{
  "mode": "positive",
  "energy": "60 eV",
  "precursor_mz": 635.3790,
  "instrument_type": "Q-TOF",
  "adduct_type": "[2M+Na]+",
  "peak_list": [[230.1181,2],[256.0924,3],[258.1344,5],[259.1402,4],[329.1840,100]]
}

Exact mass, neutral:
306.1943
Assigned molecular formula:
C17H26N2O3
Precursor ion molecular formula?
C34H52N4NaO6+
Annotated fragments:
329.1840 C17H26N2NaO3+
Annotation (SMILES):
O=C(NCc1ccc(C)cc1OC1CCOC1)NC(C)CC
